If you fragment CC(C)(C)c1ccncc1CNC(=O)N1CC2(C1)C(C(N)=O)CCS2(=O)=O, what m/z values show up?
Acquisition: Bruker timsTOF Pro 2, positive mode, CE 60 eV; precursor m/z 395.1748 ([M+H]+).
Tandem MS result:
191.1182 100 C11H15N2O+
133.0764 74
107.0732 38 C7H9N+
132.0811 34 C9H10N+
119.0607 26 C7H7N2+
108.0447 22 C6H6NO+
148.1093 21
176.0950 18 C10H12N2O+
106.0656 17 C7H8N+
133.0891 14 C9H11N+
134.0863 10
120.0760 8
94.0655 8 C6H8N+
122.0606 6 C7H8NO+
123.0673 5
161.0716 4 C9H9N2O+
97.0110 4 C5H5S+
77.0390 4 C6H5+
80.0501 4 C5H6N+
79.0549 4
Ion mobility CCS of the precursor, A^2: 190.0
